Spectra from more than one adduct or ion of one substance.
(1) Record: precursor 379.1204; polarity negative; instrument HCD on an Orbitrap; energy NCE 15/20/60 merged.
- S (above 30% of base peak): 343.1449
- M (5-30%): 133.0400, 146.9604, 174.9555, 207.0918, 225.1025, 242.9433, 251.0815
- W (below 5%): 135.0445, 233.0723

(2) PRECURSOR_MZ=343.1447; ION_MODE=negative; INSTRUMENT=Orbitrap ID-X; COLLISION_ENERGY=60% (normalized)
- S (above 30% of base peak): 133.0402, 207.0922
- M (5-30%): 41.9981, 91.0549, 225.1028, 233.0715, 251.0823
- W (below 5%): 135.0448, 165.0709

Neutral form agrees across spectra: 344.1510 from 379.1204 as [M+Cl]-, 344.1520 from 343.1447 as [M-H]-.
1. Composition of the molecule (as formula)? C22H20N2O2
2. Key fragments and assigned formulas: from the [M+Cl]- precursor, 343.1449 C22H19N2O2-; 251.0815 C15H11N2O2-; 225.1025 C14H13N2O-; 207.0918 C14H11N2-; 133.0400 C7H5N2O-
3. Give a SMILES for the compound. Cc1ccccc1C(=O)Nc1ccccc1NC(=O)c1ccccc1C
